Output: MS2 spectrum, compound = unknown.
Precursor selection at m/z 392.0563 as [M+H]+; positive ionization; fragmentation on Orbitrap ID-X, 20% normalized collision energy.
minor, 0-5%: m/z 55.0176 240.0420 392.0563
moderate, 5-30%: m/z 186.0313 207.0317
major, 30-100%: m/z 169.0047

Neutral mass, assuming [M+H]+: 392.0563 - 1.0073 = 391.0490 Da.
A 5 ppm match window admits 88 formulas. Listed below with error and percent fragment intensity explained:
C18H15Cl2N3O3 -0.1 ppm, 100%
C14H18NO8PS -0.1 ppm, 100%
C11H8F3N7O6 +0.5 ppm, 100%
C17H9N7O3S +0.7 ppm, 100%
Coverage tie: C18H15Cl2N3O3 and C11H8F3N7O6. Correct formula C18H15Cl2N3O3, mass error -0.1 ppm, RDBE 12.
Main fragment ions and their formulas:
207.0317 C10H8ClN2O+, loss of C8H8ClNO2
186.0313 C8H9ClNO2+, loss of C10H7ClN2O
169.0047 C8H6ClO2+, loss of C10H10ClN3O
55.0176 C3H3O+, loss of C15H13Cl2N3O2
Which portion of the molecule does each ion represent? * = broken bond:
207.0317 *CCc1nc(-c2cccc(Cl)c2)no1
186.0313 *NC(=O)c1ccc(Cl)c(OC)c1
169.0047 *C(=O)c1ccc(Cl)c(OC)c1
Answer: 4-chloro-N-{2-[3-(3-chlorophenyl)-1,2,4-oxadiazol-5-yl]ethyl}-3-methoxybenzamide; C18H15Cl2N3O3; c1(-c2cccc(Cl)c2)noc(CCNC(=O)c2ccc(Cl)c(OC)c2)n1
